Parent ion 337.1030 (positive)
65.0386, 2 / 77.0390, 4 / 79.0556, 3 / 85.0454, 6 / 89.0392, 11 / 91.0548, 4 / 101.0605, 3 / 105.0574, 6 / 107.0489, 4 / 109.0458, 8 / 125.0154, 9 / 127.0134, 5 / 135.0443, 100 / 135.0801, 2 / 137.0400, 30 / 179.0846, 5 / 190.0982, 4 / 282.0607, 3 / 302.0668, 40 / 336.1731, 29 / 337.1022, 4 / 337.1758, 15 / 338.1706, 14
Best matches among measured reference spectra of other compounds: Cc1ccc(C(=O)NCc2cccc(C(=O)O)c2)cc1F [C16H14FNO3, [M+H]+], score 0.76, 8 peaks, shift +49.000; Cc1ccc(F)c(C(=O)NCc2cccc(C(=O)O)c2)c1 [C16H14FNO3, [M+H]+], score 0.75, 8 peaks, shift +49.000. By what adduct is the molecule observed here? [M+NH4]+. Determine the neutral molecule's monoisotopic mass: 319.0690. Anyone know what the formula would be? C13H15F2NO4S. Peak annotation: 302.0668 C13H14F2NO3S+, 135.0443 C8H7O2+, 107.0489 C7H7O+, 105.0574 C7H7N+, 91.0548 C7H7+, 85.0454 C5H6F+, 77.0390 C6H5+. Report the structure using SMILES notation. O=C(O)c1cccc(CNS(=O)(=O)CC2CC(F)(F)C2)c1. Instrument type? Bruker timsTOF Pro 2. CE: stepped 20/40/60 eV. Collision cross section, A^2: 175.2.
